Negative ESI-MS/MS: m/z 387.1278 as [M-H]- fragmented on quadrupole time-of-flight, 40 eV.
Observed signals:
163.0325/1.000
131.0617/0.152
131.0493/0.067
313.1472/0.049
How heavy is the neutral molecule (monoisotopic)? 388.1358. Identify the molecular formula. C22H20N4OS. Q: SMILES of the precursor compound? c1ccc2nc(SCC(=O)NCc3ccc(-c4ccncc4)cc3)n(C)c2c1.
